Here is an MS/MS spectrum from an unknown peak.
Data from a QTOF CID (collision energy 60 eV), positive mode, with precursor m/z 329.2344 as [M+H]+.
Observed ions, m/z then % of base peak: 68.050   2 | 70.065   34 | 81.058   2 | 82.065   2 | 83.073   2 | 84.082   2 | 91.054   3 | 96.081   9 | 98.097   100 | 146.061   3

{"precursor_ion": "C19H29N4O+", "fragments": "98.097 C6H12N+, 96.081 C6H10N+, 91.054 C7H7+, 70.065 C4H8N+", "diagnostic_ions": "91.054 = benzyl/tropylium", "formula": "C19H28N4O", "groups": "methoxy, tertiary amine, nitrile, benzene ring, piperidine, piperazine", "name": "2-methoxy-5-{[4-(1-methylpiperidin-3-yl)piperazin-1-yl]methyl}benzonitrile", "smiles": "COc1ccc(CN2CCN(C3CCCN(C)C3)CC2)cc1C#N"}
